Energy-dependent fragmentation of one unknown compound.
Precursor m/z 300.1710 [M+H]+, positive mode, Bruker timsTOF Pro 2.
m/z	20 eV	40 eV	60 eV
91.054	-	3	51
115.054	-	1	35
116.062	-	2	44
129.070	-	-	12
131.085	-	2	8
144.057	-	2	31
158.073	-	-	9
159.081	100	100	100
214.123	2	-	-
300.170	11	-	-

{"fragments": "159.081 C11H11O+, 129.070 C10H9+, 116.062 C9H8+, 115.054 C9H7+", "formula": "C17H21N3O2", "smiles": "Cc1cc2cc(CN3CC(N4CCNC4=O)C3)oc2cc1C"}
